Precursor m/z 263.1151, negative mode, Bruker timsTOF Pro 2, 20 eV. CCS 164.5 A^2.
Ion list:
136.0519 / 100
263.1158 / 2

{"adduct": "[M-H]-", "candidate_formulas": "C12H16N4O3 (+0.5 ppm), C10H18F2N4S (+1.3 ppm), C9H17FN4O4 (-3.8 ppm), C7H16F4N4O2 (+5.4 ppm), C12H19ClF2N2 (+7.2 ppm); 13 CHNOPSFCl formulas within 10 ppm", "formula": "C12H16N4O3", "fragments": "136.0519 C6H6N3O-", "smiles": "CC1(NC(=O)Nc2ccc(C(N)=O)nc2)CCOC1"}
